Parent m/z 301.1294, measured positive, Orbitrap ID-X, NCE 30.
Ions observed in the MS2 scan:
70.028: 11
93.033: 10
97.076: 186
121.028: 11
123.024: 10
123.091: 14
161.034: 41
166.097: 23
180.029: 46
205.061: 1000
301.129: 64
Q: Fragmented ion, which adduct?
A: [M+H]+
Q: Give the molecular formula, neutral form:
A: C15H16N4O3
Q: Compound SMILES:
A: Cc1cc(C)n(CCNC(=O)c2cc(-c3ccco3)on2)n1
